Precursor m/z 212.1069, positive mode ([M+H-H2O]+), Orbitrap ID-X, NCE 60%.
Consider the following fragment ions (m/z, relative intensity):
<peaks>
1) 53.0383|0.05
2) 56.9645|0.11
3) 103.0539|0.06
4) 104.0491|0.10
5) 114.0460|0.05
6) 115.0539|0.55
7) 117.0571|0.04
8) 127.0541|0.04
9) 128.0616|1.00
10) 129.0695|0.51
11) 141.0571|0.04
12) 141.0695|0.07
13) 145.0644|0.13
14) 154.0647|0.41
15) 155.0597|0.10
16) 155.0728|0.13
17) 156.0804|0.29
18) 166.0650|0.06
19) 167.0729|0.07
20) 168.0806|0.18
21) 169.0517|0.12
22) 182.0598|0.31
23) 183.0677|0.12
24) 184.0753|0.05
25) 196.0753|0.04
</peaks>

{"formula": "C14H15NO2", "smiles": "CCn1cc(-c2ccccc2)c(C(=O)O)c1C"}
